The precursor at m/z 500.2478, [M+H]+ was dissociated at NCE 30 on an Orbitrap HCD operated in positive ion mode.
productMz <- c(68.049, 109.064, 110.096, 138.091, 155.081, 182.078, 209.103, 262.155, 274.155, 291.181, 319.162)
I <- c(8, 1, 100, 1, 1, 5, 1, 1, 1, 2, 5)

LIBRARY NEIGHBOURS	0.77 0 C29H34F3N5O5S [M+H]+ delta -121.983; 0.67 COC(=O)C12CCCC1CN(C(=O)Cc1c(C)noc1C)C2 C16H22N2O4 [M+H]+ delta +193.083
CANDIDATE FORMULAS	C23H32F3N5O4 (-0.2 ppm), C34H30FN3 (-3.7 ppm), C16H37F4N7O2S2 (+3.8 ppm), C25H35F2NO7 (+4.7 ppm), C23H41ClF2NO4P (-4.9 ppm); 95 CHNOPSFCl formulas within 5 ppm
FORMULA	C23H32F3N5O4
RDBE	9
NAME	Nirmatrelvir
SMILES	CC(C)(C)C(NC(=O)C(F)(F)F)C(=O)N1CC2C(C1C(=O)NC(C#N)CC1CCNC1=O)C2(C)C
